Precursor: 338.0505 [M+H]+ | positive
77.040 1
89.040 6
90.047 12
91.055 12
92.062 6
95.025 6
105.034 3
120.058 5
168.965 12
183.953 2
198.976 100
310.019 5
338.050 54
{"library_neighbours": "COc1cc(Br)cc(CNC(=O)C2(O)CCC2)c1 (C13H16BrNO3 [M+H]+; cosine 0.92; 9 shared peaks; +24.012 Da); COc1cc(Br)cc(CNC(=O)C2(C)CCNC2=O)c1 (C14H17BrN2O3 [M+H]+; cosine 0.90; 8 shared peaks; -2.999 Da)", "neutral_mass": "337.0426", "formula": "C14H16BrN3O2", "neutral_losses": "C2H4 (ethylene) to 310.019", "smiles": "CCn1nccc1C(=O)NCc1cc(Br)cc(OC)c1", "instrument": "Bruker timsTOF Pro 2", "collision_energy": "stepped 20/40/60 eV", "ccs": "178.6"}
